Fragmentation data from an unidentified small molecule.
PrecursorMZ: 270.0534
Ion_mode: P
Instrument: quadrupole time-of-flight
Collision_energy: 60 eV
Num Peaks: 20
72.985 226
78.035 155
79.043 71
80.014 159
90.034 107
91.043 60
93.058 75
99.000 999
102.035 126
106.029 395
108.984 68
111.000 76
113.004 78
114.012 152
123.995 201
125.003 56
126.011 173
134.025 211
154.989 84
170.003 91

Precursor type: [M+H]+. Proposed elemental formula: C12H12ClNO4. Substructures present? carboxylic acid, amide, benzene ring, aryl chloride. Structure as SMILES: O=C(O)c1cc(NC(=O)C2CCOC2)ccc1Cl. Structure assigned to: 2-chloro-5-(oxolane-3-amido)benzoic acid.
